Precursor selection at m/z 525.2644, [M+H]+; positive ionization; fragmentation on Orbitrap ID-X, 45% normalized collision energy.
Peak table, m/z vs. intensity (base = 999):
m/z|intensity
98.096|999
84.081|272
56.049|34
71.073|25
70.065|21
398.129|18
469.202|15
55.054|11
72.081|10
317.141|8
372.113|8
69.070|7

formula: C27H36N6O3S
smiles: Cc1cnc(Nc2ccc(OCCN3CCCC3)cc2)nc1Nc1cccc(S(=O)(=O)NC(C)(C)C)c1
name: Fedratinib
